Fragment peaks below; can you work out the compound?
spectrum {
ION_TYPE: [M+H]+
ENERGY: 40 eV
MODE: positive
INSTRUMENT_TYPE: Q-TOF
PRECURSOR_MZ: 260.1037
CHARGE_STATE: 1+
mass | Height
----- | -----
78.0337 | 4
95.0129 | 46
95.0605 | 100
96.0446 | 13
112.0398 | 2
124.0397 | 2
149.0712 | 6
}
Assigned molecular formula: C13H13N3O3
Molecular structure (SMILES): O=C(CCNC(=O)c1ccoc1)Nc1ccncc1
Molecule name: 3-[(furan-3-yl)formamido]-N-(pyridin-4-yl)propanamide
